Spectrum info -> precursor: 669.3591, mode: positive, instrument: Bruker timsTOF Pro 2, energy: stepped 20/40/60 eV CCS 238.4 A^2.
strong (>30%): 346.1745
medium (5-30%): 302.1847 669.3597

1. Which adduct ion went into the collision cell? [2M+Na]+
2. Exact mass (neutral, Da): 323.1845
3. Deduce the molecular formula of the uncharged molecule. C16H25N3O4
4. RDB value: 6
5. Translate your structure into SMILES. CC(C)C1OCCCC1C(=O)N1CCC(c2n[nH]c(=O)o2)CC1
6. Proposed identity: rac-5-{1-[(2R,3R)-2-(propan-2-yl)oxane-3-carbonyl]piperidin-4-yl}-2,3-dihydro-1,3,4-oxadiazol-2-one
